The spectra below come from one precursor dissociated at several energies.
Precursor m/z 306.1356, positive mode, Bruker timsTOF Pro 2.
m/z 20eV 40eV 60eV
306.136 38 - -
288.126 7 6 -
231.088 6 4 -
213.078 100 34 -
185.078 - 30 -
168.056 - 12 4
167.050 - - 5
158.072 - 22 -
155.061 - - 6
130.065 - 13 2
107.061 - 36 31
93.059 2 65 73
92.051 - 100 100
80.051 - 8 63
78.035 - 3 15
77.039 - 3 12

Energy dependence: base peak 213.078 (C11H9N4O+) at low CE -> 92.051 (C6H6N+) at high CE.
1. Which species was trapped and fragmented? [M+H]+
2. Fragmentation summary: 213.078 C11H9N4O+; 168.056 C10H6N3+; 107.061 C6H7N2+; 93.059 C6H7N+; 92.051 C6H6N+; 80.051 C5H6N+; 78.035 C5H4N+; 77.039 C6H5+
3. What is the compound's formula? C17H15N5O
4. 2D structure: O=C(Nc1ccccc1)c1ccc(NCc2ccncc2)nn1
5. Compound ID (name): N-phenyl-6-{[(pyridin-4-yl)methyl]amino}pyridazine-3-carboxamide
